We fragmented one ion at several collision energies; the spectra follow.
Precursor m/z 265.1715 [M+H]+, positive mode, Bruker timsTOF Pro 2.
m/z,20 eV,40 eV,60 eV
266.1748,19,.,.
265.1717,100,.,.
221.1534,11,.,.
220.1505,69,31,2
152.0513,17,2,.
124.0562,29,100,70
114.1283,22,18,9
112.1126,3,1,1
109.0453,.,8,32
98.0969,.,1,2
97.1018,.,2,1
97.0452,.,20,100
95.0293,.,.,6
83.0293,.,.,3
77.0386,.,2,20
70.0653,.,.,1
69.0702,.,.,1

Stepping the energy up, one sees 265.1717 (C15H22FN2O+) lose its lead to 97.0452 (C6H6F+).
{"fragments": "220.1505 C14H19FN+; 152.0513 C8H7FNO+; 124.0562 C7H7FN+; 114.1283 C7H16N+; 109.0453 C7H6F+; 97.0452 C6H6F+; 77.0386 C6H5+", "formula": "C15H21FN2O", "smiles": "CC1CC(C)CN(C(C(N)=O)c2ccc(F)cc2)C1"}
